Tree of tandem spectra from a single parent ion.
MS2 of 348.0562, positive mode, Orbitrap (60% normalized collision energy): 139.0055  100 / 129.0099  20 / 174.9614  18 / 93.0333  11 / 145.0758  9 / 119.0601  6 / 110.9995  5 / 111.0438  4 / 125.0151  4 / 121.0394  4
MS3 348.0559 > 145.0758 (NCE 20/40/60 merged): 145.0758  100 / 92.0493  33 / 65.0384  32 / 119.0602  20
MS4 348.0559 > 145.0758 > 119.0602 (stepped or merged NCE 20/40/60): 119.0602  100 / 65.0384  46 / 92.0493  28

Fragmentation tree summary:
C16H15ClN3O2S+ -(C7H6ClNO2S)-> C9H9N2+ -(C2H2)-> C7H7N2+
Q: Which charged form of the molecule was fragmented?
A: [M+H]+
Q: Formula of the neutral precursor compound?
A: C16H14ClN3O2S
Q: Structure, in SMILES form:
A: O=S(=O)(c1ccccc1Cl)N1CC(n2cnc3ccccc32)C1
